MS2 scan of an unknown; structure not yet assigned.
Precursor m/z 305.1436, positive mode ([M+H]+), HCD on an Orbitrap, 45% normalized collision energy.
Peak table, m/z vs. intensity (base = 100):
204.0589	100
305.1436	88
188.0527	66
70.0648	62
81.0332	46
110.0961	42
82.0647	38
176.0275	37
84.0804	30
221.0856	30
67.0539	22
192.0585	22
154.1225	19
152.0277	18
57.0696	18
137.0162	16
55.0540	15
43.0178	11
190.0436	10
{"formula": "C15H20N4OS", "smiles": "c1(CN2CCC(Oc3ncc(C)cn3)CC2)scnc1C"}
